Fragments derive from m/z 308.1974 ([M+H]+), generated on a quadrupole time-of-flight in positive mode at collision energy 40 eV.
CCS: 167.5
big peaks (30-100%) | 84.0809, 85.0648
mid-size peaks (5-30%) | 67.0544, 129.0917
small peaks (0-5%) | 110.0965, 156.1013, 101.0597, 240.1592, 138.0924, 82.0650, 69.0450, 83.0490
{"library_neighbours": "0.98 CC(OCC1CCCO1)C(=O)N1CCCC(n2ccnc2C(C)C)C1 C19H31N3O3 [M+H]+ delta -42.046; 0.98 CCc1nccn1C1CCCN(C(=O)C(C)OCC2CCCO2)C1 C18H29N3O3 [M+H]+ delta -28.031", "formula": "C16H25N3O3", "smiles": "CC(OCC1CCCO1)C(=O)N1CCCC(n2ccnc2)C1"}
